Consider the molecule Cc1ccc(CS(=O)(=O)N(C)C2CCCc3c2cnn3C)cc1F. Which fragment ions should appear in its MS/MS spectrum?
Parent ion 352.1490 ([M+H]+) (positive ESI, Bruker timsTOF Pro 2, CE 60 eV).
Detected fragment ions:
80.050	9	C5H6N+
82.066	18	C5H8N+
93.050	14
94.066	13	C6H8N+
95.060	15	C5H7N2+
107.061	46
108.081	9	C7H10N+
109.077	40
119.061	17
122.072	57
123.062	30
123.092	9	C7H11N2+
133.077	31	C8H9N2+
135.092	28
136.088	100
137.102	24
150.103	65	C8H12N3+
164.119	18
Collision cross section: 177.9
